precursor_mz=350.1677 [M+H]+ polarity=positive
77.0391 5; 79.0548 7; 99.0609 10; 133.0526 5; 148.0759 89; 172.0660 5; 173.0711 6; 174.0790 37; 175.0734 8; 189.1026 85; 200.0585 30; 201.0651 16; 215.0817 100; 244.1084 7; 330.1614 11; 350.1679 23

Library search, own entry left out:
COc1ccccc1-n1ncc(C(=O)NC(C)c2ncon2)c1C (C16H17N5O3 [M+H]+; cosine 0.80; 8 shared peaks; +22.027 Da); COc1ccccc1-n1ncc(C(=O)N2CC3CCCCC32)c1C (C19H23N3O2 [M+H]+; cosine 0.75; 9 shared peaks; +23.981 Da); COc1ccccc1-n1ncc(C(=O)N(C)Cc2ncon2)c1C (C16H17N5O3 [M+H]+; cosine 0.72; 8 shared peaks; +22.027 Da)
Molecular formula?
C18H21F2N3O2
Output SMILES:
COc1ccccc1-n1ncc(C(=O)NCC2CCCC2(F)F)c1C
Identify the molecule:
N-[(2,2-difluorocyclopentyl)methyl]-1-(2-methoxyphenyl)-5-methyl-1H-pyrazole-4-carboxamide
Instrument:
Bruker timsTOF Pro 2
Collision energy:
40 eV
Collision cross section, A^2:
185.4
